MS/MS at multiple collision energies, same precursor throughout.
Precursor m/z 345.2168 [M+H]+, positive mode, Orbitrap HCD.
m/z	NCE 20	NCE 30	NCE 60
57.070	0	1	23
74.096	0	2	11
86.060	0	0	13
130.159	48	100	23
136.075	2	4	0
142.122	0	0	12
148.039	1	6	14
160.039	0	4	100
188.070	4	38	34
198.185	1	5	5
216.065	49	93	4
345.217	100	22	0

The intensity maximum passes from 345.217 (C20H29N2O3+) at low energy to 160.039 (C9H6NO2+) at high energy.
1. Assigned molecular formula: C20H28N2O3
2. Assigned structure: CC(C)CN(CC(C)C)C(=O)CCCN1C(=O)c2ccccc2C1=O
